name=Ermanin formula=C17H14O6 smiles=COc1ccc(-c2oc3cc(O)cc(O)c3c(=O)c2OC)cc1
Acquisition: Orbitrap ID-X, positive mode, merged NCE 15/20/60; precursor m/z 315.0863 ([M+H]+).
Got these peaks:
315.086 100.0 = C17H15O6+
285.040 24.0 = C15H9O6+
299.055 22.1 = C16H11O6+
257.045 19.1 = C14H9O5+
229.050 15.2
300.063 15.0 = C16H12O6+
272.068 4.4 = C15H12O5+
135.044 4.3 = C8H7O2+
108.057 2.7 = C7H8O+
